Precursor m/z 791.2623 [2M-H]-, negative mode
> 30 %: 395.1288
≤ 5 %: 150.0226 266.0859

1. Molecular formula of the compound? C18H24N2O6S
2. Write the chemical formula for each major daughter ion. 150.0226 C4H8NO3S-
3. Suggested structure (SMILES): O=C(O)c1ccc(CC(=O)N2CCCC(S(=O)(=O)N3CCOCC3)C2)cc1
4. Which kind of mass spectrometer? Bruker timsTOF Pro 2
5. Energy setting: stepped 20/40/60 eV
6. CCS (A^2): 259.6
